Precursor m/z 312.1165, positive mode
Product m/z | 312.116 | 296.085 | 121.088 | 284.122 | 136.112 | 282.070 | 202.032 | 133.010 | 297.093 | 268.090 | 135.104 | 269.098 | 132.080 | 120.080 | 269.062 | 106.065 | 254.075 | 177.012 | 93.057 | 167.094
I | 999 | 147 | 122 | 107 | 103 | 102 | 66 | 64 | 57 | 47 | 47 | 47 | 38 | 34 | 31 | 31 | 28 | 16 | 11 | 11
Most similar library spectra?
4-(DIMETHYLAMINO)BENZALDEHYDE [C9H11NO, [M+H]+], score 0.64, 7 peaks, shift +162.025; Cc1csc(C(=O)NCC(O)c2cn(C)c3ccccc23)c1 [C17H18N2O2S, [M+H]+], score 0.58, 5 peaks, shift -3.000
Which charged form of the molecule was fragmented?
[M+H]+
Which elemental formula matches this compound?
C17H17N3OS
Precursor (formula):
C17H18N3OS+
Neutral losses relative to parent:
CH3 (a methyl radical) to 297.093, CO (carbon monoxide) to 284.122
What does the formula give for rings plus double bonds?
11
Candidate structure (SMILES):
c1(C(=O)Nc2nc3ccccc3s2)ccnc(C(C)(C)C)c1
Which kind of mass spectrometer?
Orbitrap ID-X
CE:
NCE 20/60 merged
